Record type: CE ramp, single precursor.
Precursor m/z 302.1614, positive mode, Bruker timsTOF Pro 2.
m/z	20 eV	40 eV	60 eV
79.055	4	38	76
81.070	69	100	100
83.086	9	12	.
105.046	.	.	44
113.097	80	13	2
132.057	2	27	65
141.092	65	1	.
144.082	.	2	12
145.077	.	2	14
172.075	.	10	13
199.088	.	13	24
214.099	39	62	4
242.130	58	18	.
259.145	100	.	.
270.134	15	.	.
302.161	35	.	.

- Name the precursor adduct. [M+H]+
- Which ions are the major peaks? 270.134 C14H16N5O+, 172.075 C11H10NO+, 144.082 C10H10N+, 141.092 C8H13O2+, 113.097 C7H13O+, 83.086 C6H11+, 81.070 C6H9+, 79.055 C6H7+
- State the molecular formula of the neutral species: C15H19N5O2
- Structure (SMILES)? COCCC1(C(=O)Nc2ccc(-c3nnn[nH]3)cc2)CCC1
